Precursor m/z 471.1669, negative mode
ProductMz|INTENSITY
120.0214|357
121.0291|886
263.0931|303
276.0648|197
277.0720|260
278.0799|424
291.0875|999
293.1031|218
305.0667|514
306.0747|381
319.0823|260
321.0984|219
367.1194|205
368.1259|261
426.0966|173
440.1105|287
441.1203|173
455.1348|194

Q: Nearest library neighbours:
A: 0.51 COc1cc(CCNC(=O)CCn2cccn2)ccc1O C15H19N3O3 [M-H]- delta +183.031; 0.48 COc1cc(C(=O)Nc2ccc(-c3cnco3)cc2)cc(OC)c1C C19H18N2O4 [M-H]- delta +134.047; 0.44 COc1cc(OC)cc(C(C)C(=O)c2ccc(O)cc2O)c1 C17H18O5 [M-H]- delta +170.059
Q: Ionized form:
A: [M-H]-
Q: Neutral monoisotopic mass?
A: 472.1747
Q: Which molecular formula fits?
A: C26H24N4O5
Q: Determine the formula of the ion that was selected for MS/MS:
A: C26H23N4O5-
Q: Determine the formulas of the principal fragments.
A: 455.1348 C25H19N4O5-, 440.1105 C24H16N4O5-, 367.1194 C22H15N4O2-, 321.0984 C17H13N4O3-, 319.0823 C17H11N4O3-, 293.1031 C16H13N4O2-, 291.0875 C16H11N4O2-, 121.0291 C7H5O2-
Q: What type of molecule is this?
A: Benzene and substituted derivatives / Anilides
Q: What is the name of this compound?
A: Lotamilast
Q: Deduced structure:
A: COc1cc2c(-c3cccc(NC(=O)c4ccc(C(=O)OC)cc4)c3)nc(NC)nc2cc1OC
Q: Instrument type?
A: Orbitrap ID-X
Q: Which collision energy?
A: NCE 60
